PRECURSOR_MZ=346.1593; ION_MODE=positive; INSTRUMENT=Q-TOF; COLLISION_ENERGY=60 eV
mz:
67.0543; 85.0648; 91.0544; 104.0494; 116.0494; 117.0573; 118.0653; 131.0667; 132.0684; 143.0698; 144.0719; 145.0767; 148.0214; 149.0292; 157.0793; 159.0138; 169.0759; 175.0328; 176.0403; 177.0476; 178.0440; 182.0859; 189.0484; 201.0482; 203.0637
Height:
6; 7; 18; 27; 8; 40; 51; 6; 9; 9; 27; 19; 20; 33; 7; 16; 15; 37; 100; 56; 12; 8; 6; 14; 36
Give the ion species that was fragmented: [M+H]+
Possible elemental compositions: C18H23N3O2S (+2.7 ppm), C20H24ClNO2 (+7.1 ppm), C13H28ClNO7 (-9.9 ppm); 59 CHNOPSFCl formulas within 10 ppm
Give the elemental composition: C18H23N3O2S
Any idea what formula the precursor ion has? C18H24N3O2S+
Assign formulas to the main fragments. 203.0637 C11H11N2S+; 177.0476 C9H9N2S+; 176.0403 C9H8N2S+; 175.0328 C9H7N2S+; 145.0767 C9H9N2+
Assigned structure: CNC(=O)C(C)Sc1ncc(-c2ccccc2)n1CC1CCCO1
